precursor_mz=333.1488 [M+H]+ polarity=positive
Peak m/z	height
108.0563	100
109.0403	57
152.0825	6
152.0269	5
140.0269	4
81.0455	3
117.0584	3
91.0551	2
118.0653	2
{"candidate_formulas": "C14H24N2O5S (+2.8 ppm), C17H21ClN4O (+3.4 ppm), C9H25ClN6O3S (+5.4 ppm); 56 CHNOPSFCl formulas within 10 ppm", "formula": "C17H21ClN4O", "groups": "amide; aniline nitrogen; benzene ring; piperazine; pyrazole; aryl chloride", "smiles": "Cc1cc(C(=O)N2CCN(c3ccc(Cl)cc3)CC2(C)C)[nH]n1", "name": "4-(4-chlorophenyl)-2,2-dimethyl-1-(3-methyl-1H-pyrazole-5-carbonyl)piperazine", "instrument": "Bruker timsTOF Pro 2", "collision_energy": "60 eV", "ccs": "182.6"}
